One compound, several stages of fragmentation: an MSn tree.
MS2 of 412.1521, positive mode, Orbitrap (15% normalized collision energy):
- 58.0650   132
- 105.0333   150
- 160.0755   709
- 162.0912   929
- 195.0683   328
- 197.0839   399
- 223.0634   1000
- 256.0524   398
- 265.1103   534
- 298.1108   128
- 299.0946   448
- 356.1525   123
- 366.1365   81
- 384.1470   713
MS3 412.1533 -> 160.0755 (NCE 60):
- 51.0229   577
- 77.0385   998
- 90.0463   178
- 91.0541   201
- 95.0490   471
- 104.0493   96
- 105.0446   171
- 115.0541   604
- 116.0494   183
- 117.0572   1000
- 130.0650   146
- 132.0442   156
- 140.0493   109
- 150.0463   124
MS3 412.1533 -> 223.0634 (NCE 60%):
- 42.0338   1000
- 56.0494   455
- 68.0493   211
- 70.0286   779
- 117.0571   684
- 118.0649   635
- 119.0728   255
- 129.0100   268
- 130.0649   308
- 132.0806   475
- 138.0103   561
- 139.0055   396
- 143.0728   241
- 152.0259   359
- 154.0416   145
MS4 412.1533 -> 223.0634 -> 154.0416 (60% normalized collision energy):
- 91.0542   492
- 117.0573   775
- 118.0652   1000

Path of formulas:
C21H23ClN5O2+ -(C10H11N3O)-> C11H12ClN2O+ -(C3H3NO)-> C8H9ClN+
adduct	[M+H]+
formula	C21H22ClN5O2
smiles	CCC(C(=O)N1CCN(c2cccc(Cl)c2)CC1)n1nnc2ccccc2c1=O
name	3-(1-{[4-(3-chlorophenyl)-1-piperazinyl]carbonyl}propyl)-1,2,3-benzotriazin-4(3H)-one
